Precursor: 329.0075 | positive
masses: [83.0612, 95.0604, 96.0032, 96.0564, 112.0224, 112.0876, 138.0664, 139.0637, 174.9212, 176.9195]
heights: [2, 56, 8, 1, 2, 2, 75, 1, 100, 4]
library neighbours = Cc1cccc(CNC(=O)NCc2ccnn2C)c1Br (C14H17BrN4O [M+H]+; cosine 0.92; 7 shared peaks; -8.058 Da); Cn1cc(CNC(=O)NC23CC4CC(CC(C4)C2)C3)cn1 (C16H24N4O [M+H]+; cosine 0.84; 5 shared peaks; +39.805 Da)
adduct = [M+H]+
formula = C11H13BrN4OS
fragments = 174.9212 C5H4BrS+, 138.0664 C6H8N3O+, 96.0032 C5H4S+, 95.0604 C5H7N2+
smiles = Cn1nccc1CNC(=O)NCc1ccc(Br)s1
instrument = Bruker timsTOF Pro 2
collision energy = 40 eV
ccs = 163.6
